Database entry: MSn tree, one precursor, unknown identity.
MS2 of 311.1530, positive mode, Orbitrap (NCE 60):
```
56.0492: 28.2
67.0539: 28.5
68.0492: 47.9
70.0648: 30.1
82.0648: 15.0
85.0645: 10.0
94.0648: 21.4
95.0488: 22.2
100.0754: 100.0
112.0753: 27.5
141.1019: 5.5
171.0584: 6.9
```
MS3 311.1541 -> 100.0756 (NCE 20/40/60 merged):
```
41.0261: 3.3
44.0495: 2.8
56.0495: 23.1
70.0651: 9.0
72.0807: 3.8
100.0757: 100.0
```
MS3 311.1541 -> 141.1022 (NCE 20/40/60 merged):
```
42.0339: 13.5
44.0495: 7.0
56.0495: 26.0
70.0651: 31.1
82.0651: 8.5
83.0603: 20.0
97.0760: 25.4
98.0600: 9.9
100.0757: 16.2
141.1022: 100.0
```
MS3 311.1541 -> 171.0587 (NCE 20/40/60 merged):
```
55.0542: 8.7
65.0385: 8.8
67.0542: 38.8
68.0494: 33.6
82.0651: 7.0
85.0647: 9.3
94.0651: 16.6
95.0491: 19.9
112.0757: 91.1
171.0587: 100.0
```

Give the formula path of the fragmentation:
C14H23N4O2S+ -(C9H13N3OS)-> C5H10NO+
C14H23N4O2S+ -(C7H10N2OS)-> C7H13N2O+
C14H23N4O2S+ -(C7H12N2O)-> C7H11N2OS+
1. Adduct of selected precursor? [M+H]+
2. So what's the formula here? C14H22N4O2S
3. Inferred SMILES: C1CC(c2nsc(N3CC(N4CCOCC4)C3)n2)CCO1
